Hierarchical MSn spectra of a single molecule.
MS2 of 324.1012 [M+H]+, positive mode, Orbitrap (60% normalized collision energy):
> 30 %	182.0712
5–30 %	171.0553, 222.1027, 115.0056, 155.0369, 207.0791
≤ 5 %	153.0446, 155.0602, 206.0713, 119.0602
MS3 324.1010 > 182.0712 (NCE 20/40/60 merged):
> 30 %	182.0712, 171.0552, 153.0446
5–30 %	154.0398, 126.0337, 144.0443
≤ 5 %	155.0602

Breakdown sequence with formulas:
C17H15ClN5+ -(C6H7ClN2)-> C11H8N3+
Chemical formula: C17H14ClN5
Candidate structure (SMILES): N#Cc1cc(N2CC(Cn3cc(Cl)cn3)C2)nc2ccccc12
Best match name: 2-{3-[(4-chloro-1H-pyrazol-1-yl)methyl]azetidin-1-yl}quinoline-4-carbonitrile
